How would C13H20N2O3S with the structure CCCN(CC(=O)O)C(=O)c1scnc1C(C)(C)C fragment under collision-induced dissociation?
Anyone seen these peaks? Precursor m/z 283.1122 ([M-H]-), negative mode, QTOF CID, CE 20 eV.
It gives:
strong (>30%): 113.044 140.054 154.069 180.048 182.052 239.122 283.112
medium (5-30%): 96.998 169.056 212.111
